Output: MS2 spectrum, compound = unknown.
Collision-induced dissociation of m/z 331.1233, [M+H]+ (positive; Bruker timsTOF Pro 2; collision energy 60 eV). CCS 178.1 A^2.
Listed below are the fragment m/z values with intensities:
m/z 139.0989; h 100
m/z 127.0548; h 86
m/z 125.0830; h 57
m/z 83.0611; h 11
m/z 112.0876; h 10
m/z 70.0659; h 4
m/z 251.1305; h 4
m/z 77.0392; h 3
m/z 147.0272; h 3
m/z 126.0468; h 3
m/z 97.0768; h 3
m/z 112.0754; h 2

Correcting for [M+H]+, the parent compound comes out at 331.1233 - 1.0073 = 330.1160 Da.
Accurate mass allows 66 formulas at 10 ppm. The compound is C16H18N4O2S (+3.0 ppm, 10 rings plus double bonds).
Identify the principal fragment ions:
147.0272 C9H7S+, loss of C7H12N4O2
139.0989 C6H11N4+, loss of C10H8O2S
127.0548 C10H7+, loss of C6H12N4O2S
125.0830 C5H9N4+, loss of C11H10O2S
112.0876 C5H10N3+, loss of C11H9NO2S
77.0392 C6H5+, loss of C10H14N4O2S; phenyl
Structural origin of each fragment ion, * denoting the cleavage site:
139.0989 *Nc1nc(C(C)C)nn1C
127.0548 *c1ccc2ccccc2c1
Top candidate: N-[1-methyl-3-(propan-2-yl)-1H-1,2,4-triazol-5-yl]naphthalene-2-sulfonamide, C16H18N4O2S, SMILES CC(C)c1nc(NS(=O)(=O)c2ccc3ccccc3c2)n(C)n1
